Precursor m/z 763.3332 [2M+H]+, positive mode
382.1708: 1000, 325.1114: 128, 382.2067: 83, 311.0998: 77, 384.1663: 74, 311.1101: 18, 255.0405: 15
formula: C20H23N5OS
smiles: CC1CN(C(=O)c2csc(-c3cnn(-c4ccccc4)c3)n2)C(C)CN1C
name: 1,2,5-trimethyl-4-[2-(1-phenyl-1H-pyrazol-4-yl)-1,3-thiazole-4-carbonyl]piperazine
instrument: Bruker timsTOF Pro 2
collision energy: 40 eV
ccs: 276.7
